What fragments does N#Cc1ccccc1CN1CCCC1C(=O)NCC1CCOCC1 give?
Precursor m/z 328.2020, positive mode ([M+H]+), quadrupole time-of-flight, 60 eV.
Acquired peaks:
Mid, 5-30%: [89.039 [C7H5+] 185.108 [C12H13N2+]]
High, >30%: [116.050 [C8H6N+]]
CCS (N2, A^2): 179.9
